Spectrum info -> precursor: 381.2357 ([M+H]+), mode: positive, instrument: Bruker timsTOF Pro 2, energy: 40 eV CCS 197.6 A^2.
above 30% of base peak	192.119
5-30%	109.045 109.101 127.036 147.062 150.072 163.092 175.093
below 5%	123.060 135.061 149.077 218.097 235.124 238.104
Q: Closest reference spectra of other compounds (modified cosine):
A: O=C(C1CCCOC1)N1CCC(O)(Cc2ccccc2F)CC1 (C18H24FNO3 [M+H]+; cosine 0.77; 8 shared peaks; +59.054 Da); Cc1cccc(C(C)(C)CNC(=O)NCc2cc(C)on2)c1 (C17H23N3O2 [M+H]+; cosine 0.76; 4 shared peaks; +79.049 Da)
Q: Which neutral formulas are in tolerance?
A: C21H30F2N2O2 (+2.3 ppm), C14H33N6O4P (-4.4 ppm), C23H37ClS (-5.3 ppm); 39 CHNOPSFCl formulas within 10 ppm
Q: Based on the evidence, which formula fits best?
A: C21H30F2N2O2
Q: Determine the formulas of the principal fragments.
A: 192.119 C12H15FN+, 163.092 C11H12F+, 127.036 C7H5F2+, 109.101 C8H13+, 109.045 C7H6F+
Q: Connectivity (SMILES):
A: CCC1(O)CCC(NC(=O)N2CCC(C(F)c3ccccc3F)CC2)CC1
